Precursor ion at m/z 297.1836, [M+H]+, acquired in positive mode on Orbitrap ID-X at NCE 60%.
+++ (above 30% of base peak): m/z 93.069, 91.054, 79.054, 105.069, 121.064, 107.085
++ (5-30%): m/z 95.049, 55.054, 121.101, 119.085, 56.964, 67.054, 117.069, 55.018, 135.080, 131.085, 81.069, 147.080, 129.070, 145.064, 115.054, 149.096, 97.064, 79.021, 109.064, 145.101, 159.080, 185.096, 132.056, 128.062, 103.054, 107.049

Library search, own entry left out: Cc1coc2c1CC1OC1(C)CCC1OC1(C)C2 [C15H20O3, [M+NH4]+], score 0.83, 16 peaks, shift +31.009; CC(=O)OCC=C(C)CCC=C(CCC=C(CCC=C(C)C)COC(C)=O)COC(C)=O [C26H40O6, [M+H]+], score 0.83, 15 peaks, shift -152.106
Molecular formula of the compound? C20H24O2
Deduced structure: C=C1CC2C(CCC3(C)C(=O)CCC23)C2(C)C=CC(=O)C=C12
What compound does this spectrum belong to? Exemestane
